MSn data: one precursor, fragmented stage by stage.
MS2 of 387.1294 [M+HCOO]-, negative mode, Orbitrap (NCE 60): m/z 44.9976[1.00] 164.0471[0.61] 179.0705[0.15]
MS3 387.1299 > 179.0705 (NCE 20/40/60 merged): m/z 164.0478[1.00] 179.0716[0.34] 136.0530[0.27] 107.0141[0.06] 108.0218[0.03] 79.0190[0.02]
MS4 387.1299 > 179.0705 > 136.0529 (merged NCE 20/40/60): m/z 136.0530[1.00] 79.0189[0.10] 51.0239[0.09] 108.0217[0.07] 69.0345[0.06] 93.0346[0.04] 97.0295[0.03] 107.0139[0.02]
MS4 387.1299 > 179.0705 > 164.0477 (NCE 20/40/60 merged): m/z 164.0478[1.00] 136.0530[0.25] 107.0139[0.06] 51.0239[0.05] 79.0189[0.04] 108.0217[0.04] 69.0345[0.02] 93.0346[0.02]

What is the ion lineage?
C17H23O10- -(C7H12O7)-> C10H11O3- -(C2H3O)-> C8H8O2-
C17H23O10- -(C7H12O7)-> C10H11O3- -(CH3)-> C9H8O3-
Provide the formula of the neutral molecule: C16H22O8
What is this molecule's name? Praeroside
Please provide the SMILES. CCC(=O)c1ccc(OC2OC(CO)C(O)C(O)C2O)c(OC)c1
